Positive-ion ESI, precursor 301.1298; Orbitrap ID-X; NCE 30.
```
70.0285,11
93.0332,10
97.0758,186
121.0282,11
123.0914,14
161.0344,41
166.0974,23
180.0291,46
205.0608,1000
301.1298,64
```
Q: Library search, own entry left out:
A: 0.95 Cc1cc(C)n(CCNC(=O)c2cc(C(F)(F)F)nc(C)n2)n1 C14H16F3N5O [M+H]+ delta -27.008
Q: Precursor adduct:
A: [M+H]+
Q: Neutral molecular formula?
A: C15H16N4O3
Q: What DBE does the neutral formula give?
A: 10
Q: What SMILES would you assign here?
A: Cc1cc(C)n(CCNC(=O)c2cc(-c3ccco3)on2)n1
